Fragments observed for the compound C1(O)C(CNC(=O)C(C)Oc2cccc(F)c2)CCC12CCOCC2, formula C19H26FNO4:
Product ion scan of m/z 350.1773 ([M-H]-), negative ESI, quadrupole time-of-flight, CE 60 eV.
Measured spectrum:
High [>30%]:
111.0253 [C6H4FO-]	110.0416
Mid [5-30%]:
90.0350 [C6H4N-]	91.0186 [C6H3O-]
